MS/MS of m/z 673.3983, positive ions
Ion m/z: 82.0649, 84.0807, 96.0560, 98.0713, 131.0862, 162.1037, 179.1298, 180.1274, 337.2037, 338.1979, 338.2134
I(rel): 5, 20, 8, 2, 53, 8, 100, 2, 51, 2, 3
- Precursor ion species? [2M+H]+
- Which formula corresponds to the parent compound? C20H24N4O
- Major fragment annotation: 337.2037 C20H25N4O+, 179.1298 C9H15N4+, 131.0862 C10H11+, 96.0560 C4H6N3+, 84.0807 C5H10N+
- Deduced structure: C1(Nc2cccnn2)CCN(C(=O)C2CCCc3ccccc32)CC1
- Instrument: Bruker timsTOF Pro 2
- Energy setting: 60 eV
- Collision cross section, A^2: 252.5
